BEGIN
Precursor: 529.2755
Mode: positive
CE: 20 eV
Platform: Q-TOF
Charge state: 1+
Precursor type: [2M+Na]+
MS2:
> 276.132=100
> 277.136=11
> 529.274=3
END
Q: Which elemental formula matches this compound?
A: C12H19N3O3
Q: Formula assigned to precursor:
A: C24H38N6NaO6+
Q: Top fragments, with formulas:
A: 276.132 C12H19N3NaO3+
